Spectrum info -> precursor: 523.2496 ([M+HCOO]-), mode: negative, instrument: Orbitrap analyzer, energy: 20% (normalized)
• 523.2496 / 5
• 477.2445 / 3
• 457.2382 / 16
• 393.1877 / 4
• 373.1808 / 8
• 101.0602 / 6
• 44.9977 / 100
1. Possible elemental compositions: C25H38N2O5S (+2.6 ppm), C28H35ClN4O (+3.0 ppm), C27H36F2O5 (-3.5 ppm), C14H38N8O8S (-4.0 ppm); 89 CHNOPSFCl formulas within 5 ppm
2. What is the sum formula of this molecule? C27H36F2O5
3. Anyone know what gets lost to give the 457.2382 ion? CH3FO2
4. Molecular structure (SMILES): CCCCC(=O)OCC(=O)C1C(C)CC2C3CC(F)C4=CC(=O)C=CC4(C)C3(F)C(O)CC21C
5. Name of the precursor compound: diflucortolone valerate
